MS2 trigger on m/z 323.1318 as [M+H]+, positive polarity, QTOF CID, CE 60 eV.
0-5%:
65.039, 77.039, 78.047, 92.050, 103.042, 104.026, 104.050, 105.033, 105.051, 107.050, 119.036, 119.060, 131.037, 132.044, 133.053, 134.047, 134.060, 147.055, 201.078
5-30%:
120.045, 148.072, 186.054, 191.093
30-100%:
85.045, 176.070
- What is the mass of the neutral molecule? 322.1241
- Write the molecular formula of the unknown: C15H16F2N4O2
- Which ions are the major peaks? 201.078 C10H9N4O+, 191.093 C9H11N4O+, 85.045 C5H6F+
- Canonical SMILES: COc1ccccc1-c1nnc(NC(=O)C2CCC(F)(F)C2)[nH]1
